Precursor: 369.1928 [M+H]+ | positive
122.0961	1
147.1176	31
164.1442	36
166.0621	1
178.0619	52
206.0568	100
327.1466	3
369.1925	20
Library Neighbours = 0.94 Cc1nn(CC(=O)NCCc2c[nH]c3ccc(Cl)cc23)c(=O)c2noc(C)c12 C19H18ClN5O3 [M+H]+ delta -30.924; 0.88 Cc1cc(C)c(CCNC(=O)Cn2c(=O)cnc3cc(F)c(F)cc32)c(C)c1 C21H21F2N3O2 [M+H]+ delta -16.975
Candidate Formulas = C20H24N4O3 (+1.9 ppm), C10H25FN10O2S (-3.1 ppm), C19H28O7 (+5.5 ppm), C18H31F3S2 (+9.8 ppm); 60 CHNOPSFCl formulas within 10 ppm
Formula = C20H24N4O3
Precursor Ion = C20H25N4O3+
Rdbe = 11
Groups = amide, nitrile, benzene ring, pyrimidine
Smiles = CCn1cc(C#N)c(=O)n(CC(=O)NCCc2ccc(C(C)C)cc2)c1=O
Name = 2-(5-cyano-3-ethyl-2,6-dioxo-1,2,3,6-tetrahydropyrimidin-1-yl)-N-{2-[4-(propan-2-yl)phenyl]ethyl}acetamide
Instrument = Bruker timsTOF Pro 2
Collision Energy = 20 eV
Ccs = 188.0
